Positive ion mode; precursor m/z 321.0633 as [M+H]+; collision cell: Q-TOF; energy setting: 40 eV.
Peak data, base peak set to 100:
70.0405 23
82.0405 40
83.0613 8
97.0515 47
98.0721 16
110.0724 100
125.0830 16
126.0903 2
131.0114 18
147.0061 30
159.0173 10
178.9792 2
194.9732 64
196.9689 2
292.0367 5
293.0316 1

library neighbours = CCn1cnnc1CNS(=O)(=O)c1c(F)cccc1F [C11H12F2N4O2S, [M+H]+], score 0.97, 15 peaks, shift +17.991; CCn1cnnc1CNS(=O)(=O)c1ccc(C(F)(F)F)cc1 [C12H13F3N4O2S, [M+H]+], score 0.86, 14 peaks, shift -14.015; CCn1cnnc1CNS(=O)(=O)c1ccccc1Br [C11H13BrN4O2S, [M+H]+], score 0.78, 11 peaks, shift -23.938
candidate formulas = C11H11F3N4O2S (+1.7 ppm), C10H9N8O3P (+7.8 ppm), C12H10FN6O2P (-8.3 ppm); 86 CHNOPSFCl formulas within 10 ppm
formula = C11H11F3N4O2S
smiles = Fc1c(F)ccc(S(=O)(=O)NCc2nncn2CC)c1F
